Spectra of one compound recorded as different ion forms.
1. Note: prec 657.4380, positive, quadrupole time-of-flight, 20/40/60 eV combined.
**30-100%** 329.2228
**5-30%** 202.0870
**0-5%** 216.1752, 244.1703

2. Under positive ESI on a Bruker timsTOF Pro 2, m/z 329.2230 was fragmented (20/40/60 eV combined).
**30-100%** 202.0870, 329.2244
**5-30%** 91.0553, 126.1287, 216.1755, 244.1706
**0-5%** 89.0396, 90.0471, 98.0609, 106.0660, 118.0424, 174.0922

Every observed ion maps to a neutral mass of 328.2154 from 657.4380 as [2M+H]+, 328.2157 from 329.2230 as [M+H]+.
{"formula": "C20H28N2O2", "fragments": "from the [2M+H]+ precursor, 329.2228 C20H29N2O2+, 202.0870 C12H12NO2+", "smiles": "CCC1CCC(C)N(C(=O)c2ccc(CN3CCCC3=O)cc2)C1"}
